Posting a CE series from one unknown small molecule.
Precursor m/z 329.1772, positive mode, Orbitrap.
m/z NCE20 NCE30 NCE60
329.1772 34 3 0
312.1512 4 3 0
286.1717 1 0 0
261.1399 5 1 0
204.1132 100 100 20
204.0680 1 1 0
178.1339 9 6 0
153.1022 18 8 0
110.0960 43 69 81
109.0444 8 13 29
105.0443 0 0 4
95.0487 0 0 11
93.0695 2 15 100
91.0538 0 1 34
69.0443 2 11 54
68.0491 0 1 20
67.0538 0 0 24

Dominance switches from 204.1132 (C11H14N3O+) to 93.0695 (C7H9+) across the collision energy range.
1. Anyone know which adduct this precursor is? [M+H]+
2. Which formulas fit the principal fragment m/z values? 204.1132 C11H14N3O+, 153.1022 C8H13N2O+, 110.0960 C7H12N+, 109.0444 C7H6F+, 95.0487 C6H7O+, 93.0695 C7H9+, 91.0538 C7H7+, 69.0443 C3H5N2+
3. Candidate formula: C18H21FN4O
4. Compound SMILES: O=C(NCc1ccc(F)cc1)N1C2CCC1CC(n1cccn1)C2
